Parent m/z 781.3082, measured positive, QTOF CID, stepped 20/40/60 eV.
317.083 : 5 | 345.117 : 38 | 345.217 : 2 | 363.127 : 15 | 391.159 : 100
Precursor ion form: [2M+H]+. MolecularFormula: C19H20F2N4O3. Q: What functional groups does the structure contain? ester, aniline nitrogen, benzene ring, pyrazole, pyrimidine, aryl fluoride. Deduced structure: CCOC(=O)c1c(C)nn2c(=O)cc(CN(CC)c3ccc(F)c(F)c3)[nH]c12.
